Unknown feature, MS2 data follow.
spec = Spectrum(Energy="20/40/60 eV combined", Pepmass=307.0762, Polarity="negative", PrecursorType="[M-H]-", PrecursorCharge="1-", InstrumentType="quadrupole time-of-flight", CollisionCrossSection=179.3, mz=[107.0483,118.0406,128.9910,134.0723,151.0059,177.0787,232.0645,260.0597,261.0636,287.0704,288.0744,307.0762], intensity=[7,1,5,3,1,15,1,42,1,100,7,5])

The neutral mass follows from [M-H]- as 307.0762 + 1.0073 = 308.0835 Da.
Formula: C14H14ClFN4O, -1.8 ppm, RDBE 9 (one of 63 candidates at 10 ppm).
Explained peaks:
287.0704 C14H12ClN4O-, loss of hydrogen fluoride (FH)
260.0597 C13H11ClN3O-, loss of CH2FN
177.0787 C8H9N4O-, loss of C6H4ClF
134.0723 C7H8N3-, loss of C7H5ClFNO
128.9910 C6H3ClF-, loss of C8H10N4O
These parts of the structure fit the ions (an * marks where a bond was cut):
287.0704 *c1c(Cl)cccc1C(=O)N1CCCCC1c1nc[nH]n1
177.0787 *C(=O)N1CCCCC1c1nc[nH]n1
134.0723 *CCCCC(*)c1nc[nH]n1
128.9910 *c1cccc(Cl)c1F
Confirmed: O=C(c1cccc(Cl)c1F)N1CCCCC1c1nc[nH]n1 (C14H14ClFN4O).
